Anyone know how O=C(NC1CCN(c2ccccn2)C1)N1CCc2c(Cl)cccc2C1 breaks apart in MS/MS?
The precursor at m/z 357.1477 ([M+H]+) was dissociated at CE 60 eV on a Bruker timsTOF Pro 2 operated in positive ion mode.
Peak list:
big peaks, > 30 %: 115.0551 [C9H7+],116.0627 [C9H8+],132.0689 [C8H8N2+],145.0767 [C9H9N2+],147.0925 [C9H11N2+],176.0269 [C10H7ClN+],190.0978 [C10H12N3O+]
mid-size peaks, 5–30 %: 78.0350 [C5H4N+],107.0612 [C6H7N2+],131.0613,141.0577 [C10H7N+],159.0689
